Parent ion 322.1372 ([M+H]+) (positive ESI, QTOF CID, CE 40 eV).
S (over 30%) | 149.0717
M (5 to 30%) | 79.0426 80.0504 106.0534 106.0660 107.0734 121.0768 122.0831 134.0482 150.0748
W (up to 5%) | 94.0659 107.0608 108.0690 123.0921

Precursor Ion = C16H18F2N3O2+
Fragments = 107.0734 C7H9N+, 107.0608 C6H7N2+
Formula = C16H17F2N3O2
Groups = urea; benzene ring; pyridine; aryl fluoride
Smiles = CC(NC(=O)NCCOc1ccc(F)c(F)c1)c1ccncc1
